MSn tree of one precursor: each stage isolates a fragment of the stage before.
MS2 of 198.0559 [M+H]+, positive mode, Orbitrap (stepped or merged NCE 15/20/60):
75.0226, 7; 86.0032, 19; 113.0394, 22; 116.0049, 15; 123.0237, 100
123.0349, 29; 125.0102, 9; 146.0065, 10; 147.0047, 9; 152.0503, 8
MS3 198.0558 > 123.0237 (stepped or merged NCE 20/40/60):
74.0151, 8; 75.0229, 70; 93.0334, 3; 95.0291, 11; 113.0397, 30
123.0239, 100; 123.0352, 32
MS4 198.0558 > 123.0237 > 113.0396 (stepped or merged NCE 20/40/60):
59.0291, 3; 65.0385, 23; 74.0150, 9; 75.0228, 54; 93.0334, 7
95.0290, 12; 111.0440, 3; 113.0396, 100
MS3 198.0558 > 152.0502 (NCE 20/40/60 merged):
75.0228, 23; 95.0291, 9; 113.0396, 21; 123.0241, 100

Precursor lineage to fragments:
C9H9FNO3+ -(C2H5NO2)-> C7H4FO+
C9H9FNO3+ -(CH2O2)-> C8H7FNO+
Based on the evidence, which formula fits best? C9H8FNO3. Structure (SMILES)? O=C(O)CNC(=O)c1ccccc1F.
